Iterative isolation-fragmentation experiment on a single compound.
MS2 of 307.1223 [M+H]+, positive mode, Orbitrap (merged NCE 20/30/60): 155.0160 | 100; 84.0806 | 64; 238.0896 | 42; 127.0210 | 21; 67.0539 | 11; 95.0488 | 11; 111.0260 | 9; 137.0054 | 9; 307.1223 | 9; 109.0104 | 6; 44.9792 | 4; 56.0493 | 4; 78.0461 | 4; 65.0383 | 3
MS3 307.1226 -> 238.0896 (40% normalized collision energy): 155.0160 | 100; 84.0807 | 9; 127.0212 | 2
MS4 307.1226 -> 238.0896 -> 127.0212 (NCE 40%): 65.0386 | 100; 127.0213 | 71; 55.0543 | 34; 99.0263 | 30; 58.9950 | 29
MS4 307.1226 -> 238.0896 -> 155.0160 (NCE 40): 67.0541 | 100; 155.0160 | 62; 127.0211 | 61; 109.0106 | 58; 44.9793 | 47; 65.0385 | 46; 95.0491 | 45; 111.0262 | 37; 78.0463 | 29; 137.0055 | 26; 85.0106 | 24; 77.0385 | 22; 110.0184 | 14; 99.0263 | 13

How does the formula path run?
C14H19N4O2S+ -(C2H3N3)-> C12H16NO2S+ -(C6H9NO)-> C6H7OS+
C14H19N4O2S+ -(C2H3N3)-> C12H16NO2S+ -(C5H9N)-> C7H7O2S+
Question: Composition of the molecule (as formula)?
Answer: C14H18N4O2S
Question: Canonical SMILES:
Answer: Cc1sc(C(=O)O)cc1CN1CCCC(n2cncn2)C1
